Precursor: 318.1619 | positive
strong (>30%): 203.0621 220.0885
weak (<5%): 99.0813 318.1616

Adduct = [M+H]+
Formula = C17H20FN3O2
Precursor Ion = C17H21FN3O2+
Smiles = Cc1cn(-c2ccc(F)cc2)nc1C(=O)NC1(C)CCOCC1
Instrument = Bruker timsTOF Pro 2
Collision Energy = 20 eV
Ccs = 177.4
